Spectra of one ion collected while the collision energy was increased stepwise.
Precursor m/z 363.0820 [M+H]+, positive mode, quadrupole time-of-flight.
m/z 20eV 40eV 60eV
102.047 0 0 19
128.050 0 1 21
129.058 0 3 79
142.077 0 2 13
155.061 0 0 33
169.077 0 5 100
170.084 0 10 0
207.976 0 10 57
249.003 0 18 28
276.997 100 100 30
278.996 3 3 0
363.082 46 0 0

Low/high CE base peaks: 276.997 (C12H10BrN2O+) / 169.077 (C11H9N2+).
Question: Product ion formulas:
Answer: 276.997 C12H10BrN2O+, 249.003 C11H10BrN2+, 169.077 C11H9N2+, 155.061 C10H7N2+, 129.058 C9H7N+, 128.050 C9H6N+
Question: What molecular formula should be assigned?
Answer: C16H19BrN4O
Question: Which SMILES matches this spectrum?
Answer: Cc1nn(-c2ccc(C(=O)N3CCC(N)C3)cc2)c(C)c1Br
